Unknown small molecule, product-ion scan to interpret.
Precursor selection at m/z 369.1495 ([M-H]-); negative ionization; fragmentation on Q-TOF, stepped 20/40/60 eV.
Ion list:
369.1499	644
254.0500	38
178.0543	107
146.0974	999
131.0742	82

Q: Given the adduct [M-H]-, what is the neutral mass? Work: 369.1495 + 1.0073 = 370.1568 Da.
Elemental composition C17H26N2O5S (+1.4 ppm, RDBE 6), picked from 84 formulas within 10 ppm.
Reading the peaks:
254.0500 C11H12NO4S-, loss of C6H13NO
178.0543 C6H12NO3S-, loss of C11H13NO2
146.0974 C10H12N-, loss of C7H13NO5S
131.0742 C9H9N-, loss of C8H16NO5S
Here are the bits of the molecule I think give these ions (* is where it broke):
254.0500 *S(=O)(=O)Nc1ccc(CC(CC)C(=O)O)cc1
178.0543 *S(=O)(=O)N1CCC(OC)CC1
146.0974 *Nc1ccc(CC(*)CC)cc1
Final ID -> CCC(Cc1ccc(NS(=O)(=O)N2CCC(OC)CC2)cc1)C(=O)O | C17H26N2O5S
Spatial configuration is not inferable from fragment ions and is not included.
